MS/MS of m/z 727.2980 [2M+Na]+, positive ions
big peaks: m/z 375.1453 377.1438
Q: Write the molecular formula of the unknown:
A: C18H25ClN2O3
Q: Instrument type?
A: Bruker timsTOF Pro 2
Q: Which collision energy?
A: 60 eV
Q: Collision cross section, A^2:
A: 249.1
